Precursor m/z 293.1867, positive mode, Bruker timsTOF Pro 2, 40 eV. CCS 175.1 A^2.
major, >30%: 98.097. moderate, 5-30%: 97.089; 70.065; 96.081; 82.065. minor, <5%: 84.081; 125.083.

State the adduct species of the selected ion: [M+H]+
Composition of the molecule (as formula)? C16H24N2O3
In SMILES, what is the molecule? CCOc1ccccc1OCC(=O)NC1CCCN(C)C1
Library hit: 2-(2-ethoxyphenoxy)-N-(1-methylpiperidin-3-yl)acetamide
